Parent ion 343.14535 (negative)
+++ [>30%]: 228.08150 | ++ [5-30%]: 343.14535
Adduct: [M-H]-
Candidate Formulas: C15H25F4O2P (-0.6 ppm), C14H24N4O4S (+2.3 ppm), C16H26Cl2N4 (-2.4 ppm), C10H24N4O9 (-4.9 ppm); 33 CHNOPSFCl formulas within 5 ppm
Formula: C14H24N4O4S
Fragments: 228.08150 C9H14N3O2S-
Smiles: CCC(CO)NC(=O)Nc1ccc(S(=O)(=O)NC(C)(C)C)cn1
Instrument: Orbitrap ID-X
Collision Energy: NCE 15
